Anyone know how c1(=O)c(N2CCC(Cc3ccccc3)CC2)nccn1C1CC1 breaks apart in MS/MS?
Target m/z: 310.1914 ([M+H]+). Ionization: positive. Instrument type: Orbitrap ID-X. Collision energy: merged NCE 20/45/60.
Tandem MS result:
Abundant, above 30% of base peak: m/z 310.192 [C19H24N3O+]
Less abundant, 5-30%: m/z 91.054 [C7H7+],117.070 [C9H9+],164.082 [C8H10N3O+],282.197 [C18H24N3+]
Low abundance, below 5%: m/z 129.070 [C10H9+],131.085 [C10H11+],136.087 [C7H10N3+],152.082 [C7H10N3O+],254.166 [C16H20N3+]
